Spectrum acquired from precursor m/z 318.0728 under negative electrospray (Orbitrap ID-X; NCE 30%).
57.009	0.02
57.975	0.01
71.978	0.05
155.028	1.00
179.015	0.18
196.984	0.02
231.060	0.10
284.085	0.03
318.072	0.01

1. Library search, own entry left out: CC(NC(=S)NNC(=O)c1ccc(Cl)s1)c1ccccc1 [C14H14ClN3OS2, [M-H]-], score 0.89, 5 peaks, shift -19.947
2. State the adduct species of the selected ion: [M-H]-
3. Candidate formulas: C20H11F2NO (-2.5 ppm), C15H17N3OS2 (-3.8 ppm), C7H10F5N7O2 (-4.8 ppm); 31 CHNOPSFCl formulas within 5 ppm
4. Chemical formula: C15H17N3OS2
5. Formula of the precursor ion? C15H16N3OS2-
6. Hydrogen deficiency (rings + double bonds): 9
7. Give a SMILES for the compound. Cc1cc(C(=O)NNC(=S)NC(C)c2ccccc2)cs1
